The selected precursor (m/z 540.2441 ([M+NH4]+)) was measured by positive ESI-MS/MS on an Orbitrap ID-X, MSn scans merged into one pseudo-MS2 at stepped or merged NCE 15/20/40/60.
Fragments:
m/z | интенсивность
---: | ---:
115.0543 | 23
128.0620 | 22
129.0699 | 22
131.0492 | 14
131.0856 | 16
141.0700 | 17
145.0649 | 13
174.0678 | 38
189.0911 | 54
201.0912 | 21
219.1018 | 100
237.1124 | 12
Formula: C26H34O11
Smiles: COc1cc(C2c3cc(O)c(OC)cc3CC(COC3OC(CO)C(O)C(O)C3O)C2CO)ccc1O
